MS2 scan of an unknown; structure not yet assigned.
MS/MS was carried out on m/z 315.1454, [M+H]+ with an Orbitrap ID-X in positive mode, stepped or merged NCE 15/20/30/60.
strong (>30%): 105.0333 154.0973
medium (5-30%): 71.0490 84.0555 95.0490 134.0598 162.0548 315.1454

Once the [M+H]+ adduct is accounted for, M = 315.1454 - 1.0073 = 314.1381 Da.
Tolerance 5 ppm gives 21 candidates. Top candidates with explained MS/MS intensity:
C16H18N4O3 +0.7 ppm, 100%
C13H19FN4O4 -2.9 ppm, 100%
C11H19ClN8O +3.5 ppm, 100%
C10H19N8O2P +4.0 ppm, 100%
Tie-break: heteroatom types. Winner C16H18N4O3 (+0.7 ppm, RDBE 10); runner-up C13H19FN4O4 needs more element kinds.
Explaining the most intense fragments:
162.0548 C9H8NO2+, loss of C7H11N3O
154.0973 C7H12N3O+, loss of C9H7NO2
134.0598 C8H8NO+, loss of C8H11N3O2
105.0333 C7H5O+, loss of C9H14N4O2; benzoyl
84.0555 C3H6N3+, loss of C13H13NO3
71.0490 C4H7O+, loss of C12H12N4O2
Parts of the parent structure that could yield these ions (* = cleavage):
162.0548 *C(=O)CNC(=O)c1ccccc1
154.0973 *Nc1cnn(C2CCOC2)c1
134.0598 *CNC(=O)c1ccccc1
105.0333 *C(=O)c1ccccc1
Everything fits O=C(CNC(=O)c1ccccc1)Nc1cnn(C2CCOC2)c1, a C16H18N4O3 molecule.
